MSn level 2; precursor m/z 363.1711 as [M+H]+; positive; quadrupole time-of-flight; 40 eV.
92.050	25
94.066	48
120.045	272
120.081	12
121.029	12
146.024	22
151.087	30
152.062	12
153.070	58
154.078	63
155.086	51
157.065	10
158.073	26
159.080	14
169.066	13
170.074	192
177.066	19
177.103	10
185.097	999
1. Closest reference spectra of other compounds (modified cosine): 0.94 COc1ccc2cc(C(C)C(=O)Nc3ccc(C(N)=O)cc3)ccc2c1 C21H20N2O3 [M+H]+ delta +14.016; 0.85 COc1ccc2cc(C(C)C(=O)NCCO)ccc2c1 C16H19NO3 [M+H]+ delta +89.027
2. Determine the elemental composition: C22H22N2O3
3. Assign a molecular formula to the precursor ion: C22H23N2O3+
4. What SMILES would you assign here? CNC(=O)c1ccc(NC(=O)C(C)c2ccc3cc(OC)ccc3c2)cc1
